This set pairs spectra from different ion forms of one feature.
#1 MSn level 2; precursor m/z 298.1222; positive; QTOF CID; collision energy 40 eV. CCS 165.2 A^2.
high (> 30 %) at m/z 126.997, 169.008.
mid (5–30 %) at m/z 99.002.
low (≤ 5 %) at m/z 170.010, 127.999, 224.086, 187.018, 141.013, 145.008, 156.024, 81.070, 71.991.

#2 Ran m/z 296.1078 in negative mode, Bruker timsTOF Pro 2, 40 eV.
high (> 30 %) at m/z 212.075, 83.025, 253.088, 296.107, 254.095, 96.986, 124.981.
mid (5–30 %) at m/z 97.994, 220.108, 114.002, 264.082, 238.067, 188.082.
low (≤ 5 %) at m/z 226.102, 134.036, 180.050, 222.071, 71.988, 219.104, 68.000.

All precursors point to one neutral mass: 297.1149 from 298.1222 as [M+H]+, 297.1151 from 296.1078 as [M-H]-.
Give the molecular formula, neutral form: C13H19N3O3S. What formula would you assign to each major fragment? from the [M+H]+ precursor, 169.008 C6H5N2O2S+, 126.997 C4H3N2OS+, 99.002 C3H3N2S+. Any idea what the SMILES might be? COC1CCCN(C(=O)c2csc(NC(C)=O)n2)CC1.
